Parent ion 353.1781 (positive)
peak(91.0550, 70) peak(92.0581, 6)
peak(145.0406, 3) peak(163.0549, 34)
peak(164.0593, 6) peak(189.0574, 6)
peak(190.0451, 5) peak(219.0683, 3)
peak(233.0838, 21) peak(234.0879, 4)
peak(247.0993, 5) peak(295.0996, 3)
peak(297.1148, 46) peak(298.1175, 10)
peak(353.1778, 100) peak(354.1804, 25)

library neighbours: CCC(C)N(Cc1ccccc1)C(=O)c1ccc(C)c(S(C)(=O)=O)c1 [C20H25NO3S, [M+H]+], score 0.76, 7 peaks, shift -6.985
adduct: [M+H]+
neutral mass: 352.1699
formula: C20H21FN4O
smiles: CCC(C)N(Cc1ccccc1)C(=O)c1ccc(-n2cncn2)c(F)c1
instrument: Bruker timsTOF Pro 2
collision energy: stepped 20/40/60 eV
ccs: 193.8
